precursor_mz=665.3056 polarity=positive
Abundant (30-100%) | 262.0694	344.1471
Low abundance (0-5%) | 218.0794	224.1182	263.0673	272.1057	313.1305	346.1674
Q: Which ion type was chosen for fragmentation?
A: [2M+Na]+
Q: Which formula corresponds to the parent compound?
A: C17H23NO5
Q: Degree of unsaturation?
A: 7
Q: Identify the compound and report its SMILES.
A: CNC(=O)COc1ccc(C(=O)OC2CCCCC2)cc1OC
Q: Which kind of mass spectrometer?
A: Bruker timsTOF Pro 2
Q: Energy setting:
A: 60 eV
Q: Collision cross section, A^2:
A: 267.8
